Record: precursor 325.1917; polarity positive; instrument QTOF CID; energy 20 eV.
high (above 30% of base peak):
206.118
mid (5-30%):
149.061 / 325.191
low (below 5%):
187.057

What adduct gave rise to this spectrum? [M+H]+. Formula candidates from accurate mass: C17H25FN2O3 (-1.5 ppm), C20H24N2O2 (+2.0 ppm), C14H26F2N2O4 (-5.1 ppm), C12H29ClN6S (-5.8 ppm), C17H28N2O2S (-8.4 ppm); 27 CHNOPSFCl formulas within 10 ppm. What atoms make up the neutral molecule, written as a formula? C20H24N2O2. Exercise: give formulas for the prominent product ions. 206.118 C12H16NO2+, 149.061 C9H9O2+. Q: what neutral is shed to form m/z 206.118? C8H9N. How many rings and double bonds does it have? 10. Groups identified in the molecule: amide; methoxy; aniline nitrogen; benzene ring. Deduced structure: COCc1cccc(C(=O)NCC(C)N2CCc3ccccc32)c1. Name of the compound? N-[2-(2,3-dihydro-1H-indol-1-yl)propyl]-3-(methoxymethyl)benzamide.
